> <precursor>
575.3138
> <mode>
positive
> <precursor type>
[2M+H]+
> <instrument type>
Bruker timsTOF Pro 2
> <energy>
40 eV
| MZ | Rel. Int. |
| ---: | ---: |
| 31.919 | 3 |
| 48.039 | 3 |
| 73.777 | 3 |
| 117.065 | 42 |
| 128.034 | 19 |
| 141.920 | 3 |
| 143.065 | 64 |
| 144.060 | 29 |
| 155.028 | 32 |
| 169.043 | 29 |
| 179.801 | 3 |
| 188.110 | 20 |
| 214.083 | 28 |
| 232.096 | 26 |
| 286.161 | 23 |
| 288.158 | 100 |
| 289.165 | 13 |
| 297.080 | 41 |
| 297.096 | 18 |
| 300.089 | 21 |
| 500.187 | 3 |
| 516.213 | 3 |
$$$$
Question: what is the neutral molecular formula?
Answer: C17H21NO3
Question: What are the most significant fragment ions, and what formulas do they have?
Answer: 188.110 C12H14NO+; 144.060 C10H8O+
Question: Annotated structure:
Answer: c1(C2CCN(C(=O)CC3CC3)CC2)ccccc1C(=O)O
